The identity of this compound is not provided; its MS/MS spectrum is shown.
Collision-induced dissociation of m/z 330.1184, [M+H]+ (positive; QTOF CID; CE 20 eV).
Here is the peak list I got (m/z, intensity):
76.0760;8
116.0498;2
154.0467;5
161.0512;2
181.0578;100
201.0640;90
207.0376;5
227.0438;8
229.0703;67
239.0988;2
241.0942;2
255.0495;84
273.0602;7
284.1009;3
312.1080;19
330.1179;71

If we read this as [M+H]+, the neutral should be 330.1184 - 1.0073 = 329.1111 Da.
For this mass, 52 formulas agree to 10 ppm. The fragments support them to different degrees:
C13H14F3N5O2 +3.5 ppm, 100%
C15H15N5O4 -3.9 ppm, 100%
C16H13F2N5O +7.0 ppm, 100%
While C13H14F3N5O2 and C15H15N5O4 explain an equal share of the peaks, the assignment goes to C13H14F3N5O2 (+3.5 ppm, RDBE 8).
Going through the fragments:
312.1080 C13H13F3N5O+, loss of water (H2O)
255.0495 C10H6F3N4O+, loss of C3H9NO
229.0703 C9H8F3N4+, loss of C4H7NO2
76.0760 C3H10NO+, loss of C10H5F3N4O
Proposed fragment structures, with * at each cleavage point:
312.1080 *C(C)CNC(=O)Nc1cn(-c2ccccc2C(F)(F)F)nn1
255.0495 *C(=O)Nc1cn(-c2ccccc2C(F)(F)F)nn1
229.0703 *Nc1cn(-c2ccccc2C(F)(F)F)nn1
76.0760 *NCC(C)O
Confirmed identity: 3-[(2R)-2-hydroxypropyl]-1-{1-[2-(trifluoromethyl)phenyl]-1H-1,2,3-triazol-4-yl}urea, C13H14F3N5O2, CC(O)CNC(=O)Nc1cn(-c2ccccc2C(F)(F)F)nn1
FYI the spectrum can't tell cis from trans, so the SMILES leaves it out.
